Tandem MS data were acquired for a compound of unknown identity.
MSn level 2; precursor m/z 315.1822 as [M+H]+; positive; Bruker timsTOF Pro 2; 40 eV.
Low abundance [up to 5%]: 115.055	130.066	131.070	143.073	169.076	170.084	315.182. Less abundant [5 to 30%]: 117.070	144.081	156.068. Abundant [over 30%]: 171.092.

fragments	171.092 C11H11N2+, 156.068 C10H8N2+, 117.070 C9H9+
formula	C17H22N4O2
smiles	COC1CC(C(N)=O)N(Cc2ccc(-n3ccnc3)cc2C)C1
